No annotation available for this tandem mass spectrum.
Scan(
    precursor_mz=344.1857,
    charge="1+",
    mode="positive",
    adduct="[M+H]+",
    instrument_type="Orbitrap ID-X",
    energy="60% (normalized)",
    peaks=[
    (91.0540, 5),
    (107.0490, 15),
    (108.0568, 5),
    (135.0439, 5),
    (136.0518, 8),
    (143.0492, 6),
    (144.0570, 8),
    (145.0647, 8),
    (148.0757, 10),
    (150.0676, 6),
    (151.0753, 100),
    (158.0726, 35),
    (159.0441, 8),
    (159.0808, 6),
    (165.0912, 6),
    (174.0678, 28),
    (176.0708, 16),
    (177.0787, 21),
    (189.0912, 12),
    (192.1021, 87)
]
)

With [M+H]+ as the ion type, we get M = 344.1857 - 1.0073 = 343.1784.
Formula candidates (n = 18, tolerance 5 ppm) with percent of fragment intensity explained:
C20H25NO4 +0.2 ppm, 100%
C13H25N7O2S -1.8 ppm, 96%
C14H26N5O3P +3.2 ppm, 96%
C13H22FN7O3 +4.7 ppm, 96%
Fragment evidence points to C20H25NO4; deviation +0.2 ppm, 9 rings plus double bonds.
Formulas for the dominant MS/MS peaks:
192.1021 C11H14NO2+, loss of C9H12O2
177.0787 C10H11NO2+, loss of C10H15O2
174.0678 C11H10O2+, loss of C9H16NO2
158.0726 C11H10O+, loss of C9H16NO3
151.0753 C9H11O2+, loss of C11H15NO2
Fragment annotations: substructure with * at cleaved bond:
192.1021 *C1NCCc2cc(OC)c(OC)cc21
151.0753 *Cc1ccc(OC)c(OC)c1
It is Tetrahydropapaverine, C20H25NO4; SMILES string c1cc(OC)c(OC)cc1CC1NCCc2cc(OC)c(OC)cc21.
